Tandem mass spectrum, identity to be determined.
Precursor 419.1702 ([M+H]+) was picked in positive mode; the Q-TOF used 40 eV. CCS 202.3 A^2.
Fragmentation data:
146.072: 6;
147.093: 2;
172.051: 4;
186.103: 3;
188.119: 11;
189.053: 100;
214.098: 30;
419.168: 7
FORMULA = C21H21F3N4O2
SMILES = CC(C)c1c(C(=O)NCc2cccc(OCC(F)(F)F)c2)cnn1-c1ccccn1
NAME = 5-(propan-2-yl)-1-(pyridin-2-yl)-N-{[3-(2,2,2-trifluoroethoxy)phenyl]methyl}-1H-pyrazole-4-carboxamide
